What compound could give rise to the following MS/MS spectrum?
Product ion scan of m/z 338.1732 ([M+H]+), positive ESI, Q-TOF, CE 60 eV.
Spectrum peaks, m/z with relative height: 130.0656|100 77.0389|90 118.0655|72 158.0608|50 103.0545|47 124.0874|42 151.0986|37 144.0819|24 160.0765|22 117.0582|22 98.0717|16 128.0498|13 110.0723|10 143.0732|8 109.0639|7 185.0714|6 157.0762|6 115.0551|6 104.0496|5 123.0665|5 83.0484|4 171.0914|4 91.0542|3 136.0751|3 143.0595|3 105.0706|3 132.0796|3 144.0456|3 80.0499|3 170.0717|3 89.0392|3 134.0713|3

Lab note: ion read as [M+H]+, so M = 338.1732 - 1.0073 = 337.1659 Da.
Taking C17H19N7O from the 37 candidates at 10 ppm (+2.4 ppm error, RDBE 12).
Interpreting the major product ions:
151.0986 C7H11N4+, loss of C10H9N3O
143.0595 C9H7N2+, loss of C8H13N5O
124.0874 C6H10N3+, loss of C11H10N4O
123.0665 C5H7N4+, loss of C12H13N3O
110.0723 C5H8N3+, loss of C12H12N4O
98.0717 C4H8N3+, loss of C13H12N4O
77.0389 C6H5+, loss of C11H15N7O; phenyl
Matched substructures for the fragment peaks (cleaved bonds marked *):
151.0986 *N1CCn2c(CC)nnc2C1
123.0665 *c1nnc2n1CCN(*)C2
98.0717 *c1nnc(CC)n1*
77.0389 *c1ccccc1
Structure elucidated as CCc1nnc2n1CCN(C(=O)c1nnn(-c3ccccc3)c1C)C2; its formula is C17H19N7O.
